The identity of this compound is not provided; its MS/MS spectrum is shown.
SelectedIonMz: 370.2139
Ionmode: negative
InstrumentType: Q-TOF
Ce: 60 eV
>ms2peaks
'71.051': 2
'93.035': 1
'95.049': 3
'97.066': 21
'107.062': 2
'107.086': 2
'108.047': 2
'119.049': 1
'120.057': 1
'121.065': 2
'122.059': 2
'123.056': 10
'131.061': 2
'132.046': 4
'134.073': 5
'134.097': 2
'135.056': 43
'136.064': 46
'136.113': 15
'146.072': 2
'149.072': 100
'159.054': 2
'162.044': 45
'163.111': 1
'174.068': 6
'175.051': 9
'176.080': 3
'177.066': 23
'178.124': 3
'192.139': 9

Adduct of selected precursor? [M-H]-. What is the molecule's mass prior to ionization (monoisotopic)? 371.2209. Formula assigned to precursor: C21H28N3O3-. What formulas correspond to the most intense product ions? 162.044 C8H6N2O2-, 149.072 C8H9N2O-, 136.064 C7H8N2O-. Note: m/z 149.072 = C8H9N2O-. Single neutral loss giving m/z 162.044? C13H22NO. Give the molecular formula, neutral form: C21H29N3O3. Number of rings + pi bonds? 9. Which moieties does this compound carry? amide; furan; pyrimidine. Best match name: 5-{3-[2-(5-ethylfuran-2-yl)azepan-1-yl]-3-oxopropyl}-2,6-dimethyl-3,4-dihydropyrimidin-4-one. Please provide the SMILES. CCc1ccc(C2CCCCCN2C(=O)CCc2c(C)nc(C)[nH]c2=O)o1.
